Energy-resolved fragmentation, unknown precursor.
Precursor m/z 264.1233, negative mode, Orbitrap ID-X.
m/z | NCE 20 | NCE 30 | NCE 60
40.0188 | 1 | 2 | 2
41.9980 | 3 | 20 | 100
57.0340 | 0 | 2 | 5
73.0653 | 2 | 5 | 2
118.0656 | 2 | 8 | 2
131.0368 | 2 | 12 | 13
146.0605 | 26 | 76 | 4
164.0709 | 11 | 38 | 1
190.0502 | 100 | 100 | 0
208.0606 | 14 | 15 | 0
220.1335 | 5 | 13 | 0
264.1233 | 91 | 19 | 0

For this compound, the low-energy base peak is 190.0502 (C10H8NO3-) and the high-energy base peak is 41.9980 (CNO-).
ADDUCT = [M-H]-
FRAGMENTS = 220.1335 C13H18NO2-; 208.0606 C10H10NO4-; 190.0502 C10H8NO3-; 164.0709 C9H10NO2-; 146.0605 C9H8NO-; 131.0368 C8H5NO-; 41.9980 CNO-
FORMULA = C14H19NO4
SMILES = CC(NC(=O)OC(C)(C)C)c1cccc(C(=O)O)c1
NAME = (S)-3-(1-TERT-BUTOXYCARBONYLAMINO-ETHYL)-BENZOIC ACID
